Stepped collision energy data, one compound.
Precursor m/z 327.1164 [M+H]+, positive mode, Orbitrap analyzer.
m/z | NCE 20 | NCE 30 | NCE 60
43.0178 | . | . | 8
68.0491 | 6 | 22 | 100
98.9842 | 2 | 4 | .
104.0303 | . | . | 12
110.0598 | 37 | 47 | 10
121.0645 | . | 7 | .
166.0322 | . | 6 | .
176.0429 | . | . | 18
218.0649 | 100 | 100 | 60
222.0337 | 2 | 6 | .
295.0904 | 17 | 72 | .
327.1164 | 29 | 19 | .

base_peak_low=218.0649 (C7H7F3N5+); base_peak_high=68.0491 (C4H6N+)
{"fragments": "295.0904 C12H10F3N6+; 218.0649 C7H7F3N5+; 110.0598 C6H8NO+; 68.0491 C4H6N+", "formula": "C13H13F3N6O", "smiles": "Cc1noc(C)c1CN(C)c1cc(C(F)(F)F)nc2ncnn12"}
